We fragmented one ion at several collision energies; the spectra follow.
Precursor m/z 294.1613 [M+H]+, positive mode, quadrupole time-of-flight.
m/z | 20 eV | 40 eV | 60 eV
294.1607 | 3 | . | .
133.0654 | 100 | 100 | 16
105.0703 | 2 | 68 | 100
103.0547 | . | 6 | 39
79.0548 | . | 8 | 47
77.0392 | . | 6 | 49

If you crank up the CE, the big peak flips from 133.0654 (C9H9O+) to 105.0703 (C8H9+).
FRAGMENTS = 133.0654 C9H9O+, 105.0703 C8H9+, 103.0547 C8H7+, 77.0392 C6H5+
FORMULA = C18H19N3O
SMILES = Cc1ccc(C(=O)N(CCC#N)Cc2ccccn2)c(C)c1
